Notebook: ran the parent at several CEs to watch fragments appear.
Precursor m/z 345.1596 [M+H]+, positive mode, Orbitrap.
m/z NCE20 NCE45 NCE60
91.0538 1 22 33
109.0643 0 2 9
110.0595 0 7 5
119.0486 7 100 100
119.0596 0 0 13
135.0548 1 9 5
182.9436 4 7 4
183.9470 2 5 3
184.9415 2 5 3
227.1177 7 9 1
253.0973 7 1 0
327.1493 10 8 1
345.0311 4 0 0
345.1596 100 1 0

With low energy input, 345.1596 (C22H21N2O2+) is the prominent product ion; with high energy input, 119.0486 (C8H7O+) is.
FRAGMENTS	327.1493 C22H19N2O+; 119.0596 C7H7N2+; 119.0486 C8H7O+; 91.0538 C7H7+
FORMULA	C22H20N2O2
SMILES	N(C(=O)Cc1ccccc1)c1cccc(C(=O)Nc2ccc(C)cc2)c1
NAME	N-(4-methylphenyl)-3-[(phenylacetyl)amino]benzamide
